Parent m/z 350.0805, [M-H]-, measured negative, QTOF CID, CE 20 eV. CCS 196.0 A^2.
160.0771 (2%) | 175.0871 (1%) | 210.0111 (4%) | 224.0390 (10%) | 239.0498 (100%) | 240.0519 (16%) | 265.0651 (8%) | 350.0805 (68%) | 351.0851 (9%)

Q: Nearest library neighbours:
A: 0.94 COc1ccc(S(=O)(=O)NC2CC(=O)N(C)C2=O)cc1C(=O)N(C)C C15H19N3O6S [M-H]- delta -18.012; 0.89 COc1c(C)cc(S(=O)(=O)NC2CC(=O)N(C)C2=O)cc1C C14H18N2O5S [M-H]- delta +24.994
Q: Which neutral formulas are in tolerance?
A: C15H17N3O5S (-3.2 ppm), C13H19ClF5NS (+8.8 ppm), C9H19F2N3O7S (-9.7 ppm); 99 CHNOPSFCl formulas within 10 ppm
Q: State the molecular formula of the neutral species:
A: C15H17N3O5S
Q: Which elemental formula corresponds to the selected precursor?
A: C15H16N3O5S-
Q: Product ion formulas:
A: 265.0651 C12H13N2O3S-, 239.0498 C10H11N2O3S-, 224.0390 C10H10NO3S-
Q: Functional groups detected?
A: amide; imide; sulfonamide; benzene ring
Q: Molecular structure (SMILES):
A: O=C1C(NS(=O)(=O)c2cccc(C(=O)NC3CC3)c2)CC(=O)N1C
